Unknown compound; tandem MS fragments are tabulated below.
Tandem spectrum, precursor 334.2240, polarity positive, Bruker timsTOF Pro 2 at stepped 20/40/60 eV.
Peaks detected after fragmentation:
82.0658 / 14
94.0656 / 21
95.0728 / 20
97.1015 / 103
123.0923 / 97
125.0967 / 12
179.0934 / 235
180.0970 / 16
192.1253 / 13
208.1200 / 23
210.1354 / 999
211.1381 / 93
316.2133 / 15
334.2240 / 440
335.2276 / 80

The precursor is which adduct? [M+H]+. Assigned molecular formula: C17H27N5O2. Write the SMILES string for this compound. C1CC(C)(C)CC1C(=O)N1CCC(c2n[nH]c(C(=O)NC)n2)CC1. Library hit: 3-[1-(3,3-dimethylcyclopentanecarbonyl)piperidin-4-yl]-N-methyl-1H-1,2,4-triazole-5-carboxamide.
